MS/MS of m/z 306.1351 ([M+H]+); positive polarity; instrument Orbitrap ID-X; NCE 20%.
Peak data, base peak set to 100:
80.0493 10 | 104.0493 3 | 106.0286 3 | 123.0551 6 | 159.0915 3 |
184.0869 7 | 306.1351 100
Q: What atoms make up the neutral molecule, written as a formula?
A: C17H15N5O
Q: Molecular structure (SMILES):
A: Cc1cn(-c2ccccc2)nc1C=NNC(=O)c1ccncc1
